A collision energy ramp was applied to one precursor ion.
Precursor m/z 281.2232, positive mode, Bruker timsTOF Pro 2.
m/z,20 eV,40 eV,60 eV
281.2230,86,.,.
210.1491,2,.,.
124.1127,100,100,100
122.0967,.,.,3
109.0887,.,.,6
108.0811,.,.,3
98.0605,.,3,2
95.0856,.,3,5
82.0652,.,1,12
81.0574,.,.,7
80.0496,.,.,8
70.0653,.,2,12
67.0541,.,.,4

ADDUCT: [M+H]+
FRAGMENTS: 124.1127 C8H14N+; 82.0652 C5H8N+; 70.0653 C4H8N+
FORMULA: C16H28N2O2
SMILES: O=C(NC1CCCC(CO)C1)C(C1CC1)N1CCCC1
